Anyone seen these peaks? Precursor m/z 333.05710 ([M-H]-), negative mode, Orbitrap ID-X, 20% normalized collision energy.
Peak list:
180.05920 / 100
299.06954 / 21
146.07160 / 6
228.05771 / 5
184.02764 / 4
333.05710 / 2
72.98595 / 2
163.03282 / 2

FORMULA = C15H15ClN4OS
FRAGMENTS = 184.02764 C7H7ClN3O-
GROUPS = aniline nitrogen, urea, benzene ring, aryl chloride
SMILES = Cc1ccc(NC(=S)NNC(=O)Nc2ccc(Cl)cc2)cc1
